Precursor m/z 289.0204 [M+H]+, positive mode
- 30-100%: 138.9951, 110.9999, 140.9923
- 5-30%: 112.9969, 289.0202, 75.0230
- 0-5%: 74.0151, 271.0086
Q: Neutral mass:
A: 288.0124
Q: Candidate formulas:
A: C7F4N8O (0.0 ppm), C6H11Cl2FN6S (+1.5 ppm), C14H9ClN2OS (+2.5 ppm), C12H5FN4O2S (+4.9 ppm); 58 CHNOPSFCl formulas within 10 ppm
Q: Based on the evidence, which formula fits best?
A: C14H9ClN2OS
Q: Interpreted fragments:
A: 138.9951 C7H4ClO+; 110.9999 C6H4Cl+; 75.0230 C6H3+
Q: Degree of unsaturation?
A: 11
Q: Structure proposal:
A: O=C(Nc1nc2ccccc2s1)c1ccc(Cl)cc1
Q: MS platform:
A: Bruker timsTOF Pro 2
Q: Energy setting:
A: 20/40/60 eV combined
Q: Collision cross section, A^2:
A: 162.7
